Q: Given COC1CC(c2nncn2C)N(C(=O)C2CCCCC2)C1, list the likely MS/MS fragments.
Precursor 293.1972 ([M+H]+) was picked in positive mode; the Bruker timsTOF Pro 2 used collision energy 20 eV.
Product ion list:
84.057/26 <C3H6N3+>
100.077/25 <C5H10NO+>
183.125/100 <C8H15N4O+>
293.198/82 <C15H25N4O2+>
CCS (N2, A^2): 172.9
